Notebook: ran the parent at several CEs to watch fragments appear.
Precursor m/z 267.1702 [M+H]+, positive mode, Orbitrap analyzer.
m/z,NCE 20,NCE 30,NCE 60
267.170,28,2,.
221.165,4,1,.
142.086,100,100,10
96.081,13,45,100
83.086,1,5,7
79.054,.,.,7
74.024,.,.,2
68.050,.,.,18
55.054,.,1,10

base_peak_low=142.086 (C7H12NO2+); base_peak_high=96.081 (C6H10N+)
{"fragments": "142.086 C7H12NO2+, 96.081 C6H10N+, 68.050 C4H6N+", "formula": "C14H22N2O3", "smiles": "O=C(O)C1C2CCC(C2)N1C(=O)NC1CCCCC1"}
